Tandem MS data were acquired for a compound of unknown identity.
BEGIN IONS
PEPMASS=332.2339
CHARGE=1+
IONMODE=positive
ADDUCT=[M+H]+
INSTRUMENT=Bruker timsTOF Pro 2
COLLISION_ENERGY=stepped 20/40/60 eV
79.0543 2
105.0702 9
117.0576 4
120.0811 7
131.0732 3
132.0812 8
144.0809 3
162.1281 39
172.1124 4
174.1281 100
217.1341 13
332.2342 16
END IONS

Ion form [M+H]+; neutral M computed as 332.2339 - 1.0073 = 331.2266.
Note: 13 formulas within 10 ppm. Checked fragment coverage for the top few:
C12H29N9S -0.1 ppm, 30%
C19H29N3O2 +2.0 ppm, 100%
C12H26FN9O +6.6 ppm, 40%
C14H27F2N7 -9.0 ppm, 35%
C17H28F3N3 +9.3 ppm, 30%
Chosen: C19H29N3O2. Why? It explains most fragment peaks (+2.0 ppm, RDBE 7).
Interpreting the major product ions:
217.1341 C13H17N2O+, loss of C6H13NO
174.1281 C12H16N+, loss of C7H14N2O2
172.1124 C12H14N+, loss of C7H16N2O2
162.1281 C11H16N+, loss of C8H14N2O2
132.0812 C9H10N+, loss of C10H20N2O2
120.0811 C8H10N+, loss of C11H20N2O2
117.0576 C8H7N+, loss of C11H23N2O2
105.0702 C8H9+, loss of C11H21N3O2
Output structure Cc1ccc(CNC(=O)NC2CCC(O)CC2)c(N2CCCC2)c1, formula C19H29N3O2.
